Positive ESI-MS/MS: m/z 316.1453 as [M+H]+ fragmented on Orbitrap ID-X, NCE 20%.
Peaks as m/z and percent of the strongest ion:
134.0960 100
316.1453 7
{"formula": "C17H18FN3O2", "smiles": "CCN(CC(=O)Nc1ccc(F)c(C(N)=O)c1)c1ccccc1"}
